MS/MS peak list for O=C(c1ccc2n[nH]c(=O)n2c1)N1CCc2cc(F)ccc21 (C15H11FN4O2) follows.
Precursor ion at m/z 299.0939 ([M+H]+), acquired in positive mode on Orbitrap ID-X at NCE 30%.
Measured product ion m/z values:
strong (>30%): 162.0298 [C7H4N3O2+]
medium (5-30%): 299.0950 [C15H12FN4O2+] 164.0455 [C7H6N3O2+] 174.0553
weak (<5%): 172.0396
